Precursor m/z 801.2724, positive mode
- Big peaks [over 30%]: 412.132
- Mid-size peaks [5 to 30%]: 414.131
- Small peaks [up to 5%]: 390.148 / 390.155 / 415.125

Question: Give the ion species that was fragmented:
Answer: [2M+Na]+
Question: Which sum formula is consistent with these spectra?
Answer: C19H23N3O4S
Question: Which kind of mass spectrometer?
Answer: Bruker timsTOF Pro 2
Question: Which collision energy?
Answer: 20/40/60 eV combined
Question: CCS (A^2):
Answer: 271.8
